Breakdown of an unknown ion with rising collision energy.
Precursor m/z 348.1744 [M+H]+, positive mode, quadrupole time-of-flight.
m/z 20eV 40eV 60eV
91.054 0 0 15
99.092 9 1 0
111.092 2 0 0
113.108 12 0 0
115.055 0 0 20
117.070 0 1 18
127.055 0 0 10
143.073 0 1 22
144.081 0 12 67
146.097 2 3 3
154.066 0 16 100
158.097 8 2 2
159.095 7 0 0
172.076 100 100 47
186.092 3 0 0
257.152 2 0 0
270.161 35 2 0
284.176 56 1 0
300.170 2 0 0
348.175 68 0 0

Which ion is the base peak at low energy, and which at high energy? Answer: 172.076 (C11H10NO+) and 154.066 (C11H8N+), respectively.
Q: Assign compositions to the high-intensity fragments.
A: 284.176 C17H22N3O+; 270.161 C16H20N3O+; 172.076 C11H10NO+; 154.066 C11H8N+; 144.081 C10H10N+; 143.073 C10H9N+; 115.055 C9H7+; 113.108 C6H13N2+
Q: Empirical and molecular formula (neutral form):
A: C18H25N3O2S
Q: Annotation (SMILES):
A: CCn1c(C(=O)N2CCN(CCS(C)=O)CC2)cc2ccccc21
